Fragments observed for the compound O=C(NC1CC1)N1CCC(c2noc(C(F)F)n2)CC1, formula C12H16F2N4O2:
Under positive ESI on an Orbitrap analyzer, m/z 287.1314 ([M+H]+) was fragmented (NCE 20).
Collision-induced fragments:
| m/z | I | label |
| :-: | :-: | :-: |
| 230.0737 | 100 | C9H10F2N3O2+ |
| 248.0841 | 34 |  |
| 110.0600 | 8 | C6H8NO+ |
| 152.0818 | 4 | C7H10N3O+ |
| 187.0677 | 4 | C8H9F2N2O+ |
| 204.0944 | 3 | C8H12F2N3O+ |
| 67.0542 | 3 | C5H7+ |
